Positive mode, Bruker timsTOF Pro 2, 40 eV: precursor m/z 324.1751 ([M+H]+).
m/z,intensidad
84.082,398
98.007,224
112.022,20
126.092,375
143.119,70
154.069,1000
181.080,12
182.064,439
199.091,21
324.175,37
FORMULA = C16H25N3O2S
GROUPS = amide, piperidine, thiazole
SMILES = CC(=O)N1CCC(NC(=O)Cc2csc(C(C)(C)C)n2)CC1
